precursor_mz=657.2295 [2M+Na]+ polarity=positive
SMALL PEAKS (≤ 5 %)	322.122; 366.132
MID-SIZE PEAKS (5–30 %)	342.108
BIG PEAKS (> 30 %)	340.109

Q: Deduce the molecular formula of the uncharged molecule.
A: C16H19N3O2S
Q: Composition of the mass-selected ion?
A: C32H38N6NaO4S2+
Q: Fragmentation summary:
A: 340.109 C16H19N3NaO2S+
Q: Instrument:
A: Bruker timsTOF Pro 2
Q: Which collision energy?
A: 20 eV
Q: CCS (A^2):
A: 247.4
